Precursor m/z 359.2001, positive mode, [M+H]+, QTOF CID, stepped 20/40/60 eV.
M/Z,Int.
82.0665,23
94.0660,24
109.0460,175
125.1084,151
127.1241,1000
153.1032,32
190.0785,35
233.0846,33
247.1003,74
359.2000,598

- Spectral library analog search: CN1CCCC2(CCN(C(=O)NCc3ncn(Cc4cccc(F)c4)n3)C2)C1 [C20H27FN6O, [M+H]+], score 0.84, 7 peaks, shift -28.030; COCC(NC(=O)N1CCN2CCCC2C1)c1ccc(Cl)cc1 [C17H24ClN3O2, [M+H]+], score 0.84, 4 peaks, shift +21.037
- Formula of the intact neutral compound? C18H23FN6O
- Structure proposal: CN1CC2CN(C(=O)NCc3ncn(Cc4cccc(F)c4)n3)CC2C1
